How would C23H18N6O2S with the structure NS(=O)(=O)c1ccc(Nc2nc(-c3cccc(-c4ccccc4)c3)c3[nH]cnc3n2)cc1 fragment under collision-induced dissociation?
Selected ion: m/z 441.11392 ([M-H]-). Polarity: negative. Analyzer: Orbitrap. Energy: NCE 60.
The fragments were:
LARGE [>30%]	242.07160
MEDIUM [5-30%]	360.12381,361.13156,362.13949,441.11241
